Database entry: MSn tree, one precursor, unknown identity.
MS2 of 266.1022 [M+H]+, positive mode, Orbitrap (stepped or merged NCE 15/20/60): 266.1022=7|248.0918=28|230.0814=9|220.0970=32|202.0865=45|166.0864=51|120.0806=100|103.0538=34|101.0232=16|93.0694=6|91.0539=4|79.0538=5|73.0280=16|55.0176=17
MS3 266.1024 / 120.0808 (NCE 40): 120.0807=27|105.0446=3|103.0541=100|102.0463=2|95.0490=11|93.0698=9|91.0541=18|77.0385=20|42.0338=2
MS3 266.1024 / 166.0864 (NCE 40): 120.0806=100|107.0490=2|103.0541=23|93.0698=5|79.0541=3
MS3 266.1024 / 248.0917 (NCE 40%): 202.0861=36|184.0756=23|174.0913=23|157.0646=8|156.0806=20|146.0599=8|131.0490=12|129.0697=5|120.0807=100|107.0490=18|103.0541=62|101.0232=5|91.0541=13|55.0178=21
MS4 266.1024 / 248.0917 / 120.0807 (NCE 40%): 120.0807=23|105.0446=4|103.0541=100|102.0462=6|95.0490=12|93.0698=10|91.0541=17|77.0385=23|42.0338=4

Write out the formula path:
C13H16NO5+, minus C5H6O5 gives C8H10N+
C13H16NO5+, minus C4H4O3 gives C9H12NO2+
C13H16NO5+, minus H2O gives C13H14NO4+, minus C5H4O4 gives C8H10N+
Q: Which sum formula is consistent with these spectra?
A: C13H15NO5
Q: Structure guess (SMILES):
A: C(=O)(O)C(Cc1ccccc1)NC(=O)CCC(=O)O
Q: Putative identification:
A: Succinic acid L-phenylalanine
